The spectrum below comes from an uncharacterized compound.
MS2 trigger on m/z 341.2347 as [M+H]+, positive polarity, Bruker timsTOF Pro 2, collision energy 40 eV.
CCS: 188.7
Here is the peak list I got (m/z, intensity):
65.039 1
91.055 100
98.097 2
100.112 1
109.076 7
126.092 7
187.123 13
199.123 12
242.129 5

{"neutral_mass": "340.2263", "precursor_ion": "C20H29N4O+", "fragments": "199.123 C13H15N2+, 187.123 C12H15N2+, 91.055 C7H7+", "diagnostic_ions": "91.055 = benzyl/tropylium", "formula": "C20H28N4O", "rdbe": "9", "groups": "urea, benzene ring, pyrazole", "smiles": "Cc1nn(Cc2ccccc2)c(C)c1CNC(=O)N1CCCCCC1"}
